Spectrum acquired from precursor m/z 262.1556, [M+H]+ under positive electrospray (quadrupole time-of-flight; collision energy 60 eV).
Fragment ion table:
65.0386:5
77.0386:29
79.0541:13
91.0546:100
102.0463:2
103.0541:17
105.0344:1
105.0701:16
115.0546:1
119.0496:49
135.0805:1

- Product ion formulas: 119.0496 C8H7O+, 105.0701 C8H9+, 103.0541 C8H7+, 91.0546 C7H7+, 77.0386 C6H5+
- Molecular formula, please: C14H19N3O2
- Can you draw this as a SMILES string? o1c(NCc2ccc(COC)cc2)nnc1C(C)C
